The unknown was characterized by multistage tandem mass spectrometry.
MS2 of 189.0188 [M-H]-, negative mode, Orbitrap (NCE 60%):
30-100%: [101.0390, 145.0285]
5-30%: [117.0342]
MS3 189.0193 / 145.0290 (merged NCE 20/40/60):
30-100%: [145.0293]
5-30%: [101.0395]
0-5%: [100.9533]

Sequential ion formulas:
C10H5O4-, minus CO2 gives C9H5O2-
{"formula": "C10H6O4", "class": "Benzopyrans / 1-benzopyrans", "name": "chromocarb", "smiles": "O=C(O)c1cc(=O)c2ccccc2o1"}
